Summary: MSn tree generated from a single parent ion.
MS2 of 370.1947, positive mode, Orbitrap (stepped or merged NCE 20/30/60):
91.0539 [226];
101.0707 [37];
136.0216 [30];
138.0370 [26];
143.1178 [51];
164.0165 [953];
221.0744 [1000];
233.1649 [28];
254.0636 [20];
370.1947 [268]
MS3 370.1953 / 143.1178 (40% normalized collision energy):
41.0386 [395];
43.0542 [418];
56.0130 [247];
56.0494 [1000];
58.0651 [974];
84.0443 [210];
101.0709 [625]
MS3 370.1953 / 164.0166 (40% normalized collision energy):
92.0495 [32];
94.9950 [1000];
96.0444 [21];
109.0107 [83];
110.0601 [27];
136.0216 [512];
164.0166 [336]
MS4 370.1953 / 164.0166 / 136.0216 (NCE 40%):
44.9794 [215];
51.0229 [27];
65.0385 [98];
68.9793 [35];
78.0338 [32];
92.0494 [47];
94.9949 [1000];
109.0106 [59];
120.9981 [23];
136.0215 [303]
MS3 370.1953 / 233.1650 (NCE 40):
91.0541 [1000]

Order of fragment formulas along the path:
C21H28N3OS+, minus C14H13NS gives C7H15N2O+
C21H28N3OS+, minus C13H22N2 gives C8H6NOS+, minus CO gives C7H6NS+
C21H28N3OS+, minus C7H7NS gives C14H21N2O+
ADDUCT	[M+H]+
FORMULA	C21H27N3OS
CLASS	Organoheterocyclic compounds > Thienopyrroles
SMILES	CC(C)N(CCCNC(=O)c1cc2sccc2n1C)Cc1ccccc1
